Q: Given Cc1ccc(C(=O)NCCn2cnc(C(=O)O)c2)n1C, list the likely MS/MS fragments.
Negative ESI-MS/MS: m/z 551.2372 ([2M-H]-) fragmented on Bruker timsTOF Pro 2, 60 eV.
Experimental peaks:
67.029, 14 C3H3N2-
111.020, 100 C4H3N2O2-
161.072, 5
204.115, 7
Ion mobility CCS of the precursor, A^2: 228.4
